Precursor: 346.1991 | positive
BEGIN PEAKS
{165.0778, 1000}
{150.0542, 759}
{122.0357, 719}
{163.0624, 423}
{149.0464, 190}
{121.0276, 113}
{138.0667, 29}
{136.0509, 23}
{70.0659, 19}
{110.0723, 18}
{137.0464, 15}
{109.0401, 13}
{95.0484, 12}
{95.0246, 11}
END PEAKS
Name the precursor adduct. [M+H]+
Q: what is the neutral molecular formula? C16H23N7O2
Assign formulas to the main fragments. 165.0778 C7H9N4O+, 163.0624 C7H7N4O+, 149.0464 C6H5N4O+, 122.0357 C5H4N3O+
Which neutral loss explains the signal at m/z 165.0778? C9H15N3O
Rings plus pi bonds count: 9
Identify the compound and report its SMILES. CC(C)c1nc(C2CCCN2C(=O)Nc2cnc(N(C)C)nc2)no1
State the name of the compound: N-[2-(dimethylamino)pyrimidin-5-yl]-2-[5-(propan-2-yl)-1,2,4-oxadiazol-3-yl]pyrrolidine-1-carboxamide
Instrument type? Bruker timsTOF Pro 2
CE: 60 eV
CCS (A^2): 189.1
